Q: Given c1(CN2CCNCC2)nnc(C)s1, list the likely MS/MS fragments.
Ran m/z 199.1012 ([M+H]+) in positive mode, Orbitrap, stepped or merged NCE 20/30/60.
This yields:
42.034;2% 44.049;4% 56.049;26% 70.065;28% 84.068;4% 99.091;100% 199.101;6%
